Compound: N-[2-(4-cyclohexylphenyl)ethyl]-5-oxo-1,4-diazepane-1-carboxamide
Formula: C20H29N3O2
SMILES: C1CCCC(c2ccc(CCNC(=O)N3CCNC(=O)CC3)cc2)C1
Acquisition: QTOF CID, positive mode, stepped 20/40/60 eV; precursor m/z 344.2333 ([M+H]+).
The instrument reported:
73.0766 9 <C3H9N2+>; 86.0606 71 <C4H8NO+>; 98.0606 6 <C5H8NO+>; 99.0559 7 <C4H7N2O+>; 105.0701 3 <C8H9+>; 115.0872 100 <C5H11N2O+>; 187.1484 4 <C14H19+>; 344.2336 5 <C20H30N3O2+>
